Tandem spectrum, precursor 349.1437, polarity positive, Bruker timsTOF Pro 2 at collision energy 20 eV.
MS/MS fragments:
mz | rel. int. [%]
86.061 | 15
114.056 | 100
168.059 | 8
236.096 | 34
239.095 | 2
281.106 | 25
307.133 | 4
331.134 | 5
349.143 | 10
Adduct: [M+H]+
Precursor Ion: C17H22ClN4O2+
Fragments: 281.106 C14H18ClN2O2+, 236.096 C12H15ClN3+, 168.059 C9H11ClN+, 114.056 C5H8NO2+, 86.061 C4H8NO+
Formula: C17H21ClN4O2
Rdbe: 9
Smiles: CC(=O)N(C)CC(=O)NC(C)C(c1ccccc1Cl)n1cccn1
